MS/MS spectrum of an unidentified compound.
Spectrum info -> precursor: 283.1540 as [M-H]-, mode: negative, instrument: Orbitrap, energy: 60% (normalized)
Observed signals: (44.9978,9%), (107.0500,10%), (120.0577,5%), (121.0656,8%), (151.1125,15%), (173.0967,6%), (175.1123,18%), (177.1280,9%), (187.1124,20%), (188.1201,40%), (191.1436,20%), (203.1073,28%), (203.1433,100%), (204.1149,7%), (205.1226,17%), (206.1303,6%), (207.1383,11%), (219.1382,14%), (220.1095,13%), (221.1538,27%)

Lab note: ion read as [M-H]-, so M = 283.1540 + 1.0073 = 284.1613 Da.
10 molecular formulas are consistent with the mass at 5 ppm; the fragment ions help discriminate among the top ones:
C9H25N4O4P -0.2 ppm, 52%
C16H25FOS +0.9 ppm, 65%
C8H21FN6O4 +1.6 ppm, 58%
C15H24O5 -3.9 ppm, 86%
Flag: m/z 221.1538 has no C16H25FOS-derived formula; C15H24O5 gives C14H21O2-.
Preferred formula C15H24O5 -- -3.9 ppm, RDBE 4, strongest fragment support.
With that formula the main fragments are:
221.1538 C14H21O2-, loss of CH2O3
203.1433 C14H19O-, loss of CH4O4
203.1073 C13H15O2-, loss of C2H8O3
188.1201 C13H16O-, loss of C2H7O4
187.1124 C13H15O-, loss of C2H8O4
So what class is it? Alpha hydroxy acids and derivatives
The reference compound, CC1(C)CCCC2(C)C1C(O)C=C(CO)C2(O)C(=O)O, has the formula C15H24O5.
